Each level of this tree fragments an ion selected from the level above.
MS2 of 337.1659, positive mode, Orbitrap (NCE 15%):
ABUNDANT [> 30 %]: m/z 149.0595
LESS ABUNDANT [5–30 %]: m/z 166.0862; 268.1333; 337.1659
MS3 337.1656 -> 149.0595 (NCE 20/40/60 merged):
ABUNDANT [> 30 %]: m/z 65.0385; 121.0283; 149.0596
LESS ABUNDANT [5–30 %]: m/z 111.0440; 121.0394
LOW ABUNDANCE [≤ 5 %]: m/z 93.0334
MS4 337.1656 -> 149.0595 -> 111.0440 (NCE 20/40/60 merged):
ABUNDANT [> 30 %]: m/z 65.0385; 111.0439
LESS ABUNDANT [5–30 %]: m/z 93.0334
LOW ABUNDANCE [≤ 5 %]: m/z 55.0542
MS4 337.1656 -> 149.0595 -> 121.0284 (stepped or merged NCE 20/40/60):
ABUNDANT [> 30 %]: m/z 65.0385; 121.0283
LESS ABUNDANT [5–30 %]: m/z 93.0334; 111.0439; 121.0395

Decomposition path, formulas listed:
C19H21N4O2+ -(C10H12N4)-> C9H9O2+ -(C3H2)-> C6H7O2+
C19H21N4O2+ -(C10H12N4)-> C9H9O2+ -(C2H4)-> C7H5O2+
Note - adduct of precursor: [M+H]+. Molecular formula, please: C19H20N4O2. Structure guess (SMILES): CCOc1ccc(C(=O)NC(Cn2nccn2)c2ccccc2)cc1.
